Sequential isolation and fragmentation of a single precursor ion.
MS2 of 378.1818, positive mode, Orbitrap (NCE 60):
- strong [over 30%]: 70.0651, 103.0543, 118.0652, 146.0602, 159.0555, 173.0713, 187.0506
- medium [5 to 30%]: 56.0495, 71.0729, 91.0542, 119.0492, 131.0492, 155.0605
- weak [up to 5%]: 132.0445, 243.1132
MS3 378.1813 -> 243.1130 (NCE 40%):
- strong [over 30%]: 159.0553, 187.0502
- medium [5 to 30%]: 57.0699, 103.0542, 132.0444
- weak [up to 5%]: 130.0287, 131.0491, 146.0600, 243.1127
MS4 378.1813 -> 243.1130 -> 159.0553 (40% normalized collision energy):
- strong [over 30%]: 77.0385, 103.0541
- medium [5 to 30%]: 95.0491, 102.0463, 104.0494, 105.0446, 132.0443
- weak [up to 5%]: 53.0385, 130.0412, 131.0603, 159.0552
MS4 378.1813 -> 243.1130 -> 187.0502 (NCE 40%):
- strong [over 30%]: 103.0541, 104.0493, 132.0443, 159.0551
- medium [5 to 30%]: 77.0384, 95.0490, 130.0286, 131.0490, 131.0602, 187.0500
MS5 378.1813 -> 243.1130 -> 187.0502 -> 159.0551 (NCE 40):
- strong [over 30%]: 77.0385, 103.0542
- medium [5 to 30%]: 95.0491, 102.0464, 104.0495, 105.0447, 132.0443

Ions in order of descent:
C22H24N3O3+ -(C8H9NO)-> C14H15N2O2+ -(C5H8O)-> C9H7N2O+
C22H24N3O3+ -(C8H9NO)-> C14H15N2O2+ -(C4H8)-> C10H7N2O2+ -(CO)-> C9H7N2O+
So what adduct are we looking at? [M+H]+
Best-fit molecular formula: C22H23N3O3
Deduced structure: CC(C)Cn1nc(CC(=O)NCC(=O)c2ccccc2)c2ccccc2c1=O
Annotated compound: EiM08-38448
